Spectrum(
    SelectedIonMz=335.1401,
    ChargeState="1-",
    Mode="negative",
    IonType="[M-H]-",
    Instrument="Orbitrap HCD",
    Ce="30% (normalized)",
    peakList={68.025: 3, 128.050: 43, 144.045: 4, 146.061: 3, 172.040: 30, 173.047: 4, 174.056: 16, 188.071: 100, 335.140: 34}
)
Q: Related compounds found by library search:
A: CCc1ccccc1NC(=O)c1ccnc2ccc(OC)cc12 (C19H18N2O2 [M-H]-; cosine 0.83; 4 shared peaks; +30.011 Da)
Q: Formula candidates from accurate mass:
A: C20H20N2O3 (0.0 ppm), C13H25F4O3P (-1.1 ppm), C14H26Cl2N4O (-2.9 ppm); 27 CHNOPSFCl formulas within 5 ppm
Q: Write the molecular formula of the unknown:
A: C20H20N2O3
Q: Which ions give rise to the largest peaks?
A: 188.071 C11H10NO2-; 172.040 C10H6NO2-; 128.050 C9H6N-
Q: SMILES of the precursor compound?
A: O=C(OC)c1cn(CC(=O)Nc2cccc(C)c2C)c2ccccc12
